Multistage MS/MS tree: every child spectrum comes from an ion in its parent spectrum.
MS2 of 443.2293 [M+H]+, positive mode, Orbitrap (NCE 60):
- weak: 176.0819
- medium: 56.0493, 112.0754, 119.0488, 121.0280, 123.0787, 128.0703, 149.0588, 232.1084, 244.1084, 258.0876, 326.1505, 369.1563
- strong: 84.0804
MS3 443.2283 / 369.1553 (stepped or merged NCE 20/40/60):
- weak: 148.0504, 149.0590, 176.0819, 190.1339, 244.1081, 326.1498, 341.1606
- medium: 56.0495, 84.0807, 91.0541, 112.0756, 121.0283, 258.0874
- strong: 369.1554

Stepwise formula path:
C23H31N4O5+, minus C4H10O gives C19H21N4O4+
Q: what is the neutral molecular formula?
C23H30N4O5
Output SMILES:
CC(C)(C)OC(=O)N1CCCC(C(=O)Nc2cnn(CC3COc4ccccc4O3)c2)C1
